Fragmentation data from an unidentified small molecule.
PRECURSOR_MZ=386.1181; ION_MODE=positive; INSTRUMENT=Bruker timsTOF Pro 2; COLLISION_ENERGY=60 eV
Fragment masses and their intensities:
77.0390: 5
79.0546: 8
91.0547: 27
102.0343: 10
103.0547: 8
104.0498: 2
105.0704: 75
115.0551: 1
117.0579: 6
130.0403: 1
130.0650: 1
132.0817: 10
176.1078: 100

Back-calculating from [M+H]+, 386.1181 - 1.0073 yields a neutral mass of 385.1108 Da.
136 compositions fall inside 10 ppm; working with C19H19N3O4S (+3.1 ppm; RDBE 12).
Annotated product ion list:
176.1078 C11H14NO+, loss of C8H6N2O3S
132.0817 C9H10N+, loss of C10H10N2O4S
102.0343 C7H4N+, loss of C12H16N2O4S
91.0547 C7H7+, loss of C12H13N3O4S; benzyl/tropylium
79.0546 C6H7+, loss of C13H13N3O4S
Fragment-to-structure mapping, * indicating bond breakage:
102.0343 *c1cccc(C#N)c1
91.0547 *C(*)c1ccccc1
79.0546 *c1ccccc1
Conclusion: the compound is N#Cc1cccc(S(=O)(=O)NC(C(=O)N2CCOCC2)c2ccccc2)c1, formula C19H19N3O4S.
Stereochemical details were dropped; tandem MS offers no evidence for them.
